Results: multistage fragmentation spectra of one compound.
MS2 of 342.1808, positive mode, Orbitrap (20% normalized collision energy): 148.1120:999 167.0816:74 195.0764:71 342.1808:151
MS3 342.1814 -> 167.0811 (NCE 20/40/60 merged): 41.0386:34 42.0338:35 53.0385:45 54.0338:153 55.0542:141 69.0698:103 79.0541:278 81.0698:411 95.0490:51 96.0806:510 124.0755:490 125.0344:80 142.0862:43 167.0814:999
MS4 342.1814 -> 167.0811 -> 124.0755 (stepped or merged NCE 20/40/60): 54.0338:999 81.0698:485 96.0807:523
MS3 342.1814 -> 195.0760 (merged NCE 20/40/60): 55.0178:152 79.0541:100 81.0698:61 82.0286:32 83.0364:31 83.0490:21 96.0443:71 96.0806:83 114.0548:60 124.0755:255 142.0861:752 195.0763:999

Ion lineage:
C19H24N3O3+ -(C11H13NO)-> C8H11N2O2+ -(CHNO)-> C7H10NO+
C19H24N3O3+ -(C10H13N)-> C9H11N2O3+
adduct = [M+H]+
formula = C19H23N3O3
smiles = c12cccc(C)c1CCN(C(=O)C1CCC3(CC1)NC(=O)NC3=O)C2
